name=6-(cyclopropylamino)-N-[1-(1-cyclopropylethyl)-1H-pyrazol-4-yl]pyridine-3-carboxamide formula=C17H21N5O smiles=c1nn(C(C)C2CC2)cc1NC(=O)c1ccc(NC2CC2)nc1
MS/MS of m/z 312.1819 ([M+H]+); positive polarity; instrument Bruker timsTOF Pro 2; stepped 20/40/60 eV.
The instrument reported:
strong (>30%): 161.072 244.120 312.183
medium (5-30%): 118.053 119.061 121.040 133.077 134.084 135.092
weak (<5%): 78.035 93.046 106.066 134.061 147.056 187.062 216.089
Ion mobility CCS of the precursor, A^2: 186.5
